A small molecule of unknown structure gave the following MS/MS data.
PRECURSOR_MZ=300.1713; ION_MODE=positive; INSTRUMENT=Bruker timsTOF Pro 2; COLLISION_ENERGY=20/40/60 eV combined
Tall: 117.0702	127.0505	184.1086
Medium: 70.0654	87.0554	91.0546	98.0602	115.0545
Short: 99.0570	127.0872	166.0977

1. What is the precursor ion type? [M+H]+
2. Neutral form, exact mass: 299.1634
3. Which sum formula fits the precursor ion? C17H22N3O2+
4. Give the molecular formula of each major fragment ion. 184.1086 C8H14N3O2+; 127.0505 C5H7N2O2+; 117.0702 C9H9+; 115.0545 C9H7+; 91.0546 C7H7+
5. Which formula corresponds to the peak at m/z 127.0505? C5H7N2O2+
6. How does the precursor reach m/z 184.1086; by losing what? C9H8
7. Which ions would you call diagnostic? 91.0546 = benzyl/tropylium
8. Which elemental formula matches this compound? C17H21N3O2
9. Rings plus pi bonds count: 9
10. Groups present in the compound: amide, tertiary amine, urea, benzene ring
11. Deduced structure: O=C(CN(C1CC1)C1CCc2ccccc21)N1CCNC1=O
